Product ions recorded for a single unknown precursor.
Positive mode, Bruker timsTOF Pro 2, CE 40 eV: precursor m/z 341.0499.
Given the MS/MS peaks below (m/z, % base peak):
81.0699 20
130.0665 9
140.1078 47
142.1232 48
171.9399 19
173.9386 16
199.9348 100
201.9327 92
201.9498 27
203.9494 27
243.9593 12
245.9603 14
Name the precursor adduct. [M+H]+
neutral_monoisotopic_mass: 340.0423
Ion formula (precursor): C14H18BrN2O3+
For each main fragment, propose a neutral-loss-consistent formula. 199.9348 C6H3BrNO2+; 142.1232 C8H16NO+; 140.1078 C8H14NO+
Suggest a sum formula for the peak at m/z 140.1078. C8H14NO+
The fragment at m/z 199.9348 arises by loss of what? C8H15NO
Provide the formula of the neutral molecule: C14H17BrN2O3
Compute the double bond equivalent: 7
Which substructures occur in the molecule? amide, pyridine, morpholine, aryl bromide
Inferred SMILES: O=C(c1c[nH]c(=O)c(Br)c1)N1CCOC2CCCCC21
